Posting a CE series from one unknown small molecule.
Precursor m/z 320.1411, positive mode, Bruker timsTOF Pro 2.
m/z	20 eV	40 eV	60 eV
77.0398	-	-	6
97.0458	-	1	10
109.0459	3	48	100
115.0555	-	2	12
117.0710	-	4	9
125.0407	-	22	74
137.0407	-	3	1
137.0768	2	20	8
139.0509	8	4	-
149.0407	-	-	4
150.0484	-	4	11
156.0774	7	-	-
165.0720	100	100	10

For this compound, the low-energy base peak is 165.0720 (C10H10FO+) and the high-energy base peak is 109.0459 (C7H6F+).
So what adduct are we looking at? [M+H]+
Molecular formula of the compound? C16H18FN3O3
What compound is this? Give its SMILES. n1c(C)noc1CCC(=O)NC1CCCOc2cc(F)ccc21
